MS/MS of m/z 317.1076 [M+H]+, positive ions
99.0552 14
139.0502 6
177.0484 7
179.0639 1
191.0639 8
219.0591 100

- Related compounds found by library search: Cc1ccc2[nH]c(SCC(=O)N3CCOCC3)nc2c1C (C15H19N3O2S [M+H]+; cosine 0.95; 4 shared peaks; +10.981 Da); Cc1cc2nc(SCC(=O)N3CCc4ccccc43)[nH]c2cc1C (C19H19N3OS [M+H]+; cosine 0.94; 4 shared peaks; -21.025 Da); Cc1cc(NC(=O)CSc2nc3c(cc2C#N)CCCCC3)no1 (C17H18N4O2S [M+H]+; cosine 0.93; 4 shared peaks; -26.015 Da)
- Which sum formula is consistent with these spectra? C15H16N4O2S
- What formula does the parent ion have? C15H17N4O2S+
- Product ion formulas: 219.0591 C11H11N2OS+, 191.0639 C10H11N2S+, 177.0484 C9H9N2S+, 139.0502 C6H7N2O2+, 99.0552 C4H7N2O+
- Identity: 2-[(5,6-dimethyl-1H-benzimidazol-2-yl)sulfanyl]-N-(5-methyl-1,2-oxazol-3-yl)acetamide
- In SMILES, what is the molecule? c1(C)cc(NC(=O)CSc2nc3cc(C)c(C)cc3[nH]2)no1
- Instrument: Orbitrap ID-X
- Energy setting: 30% (normalized)
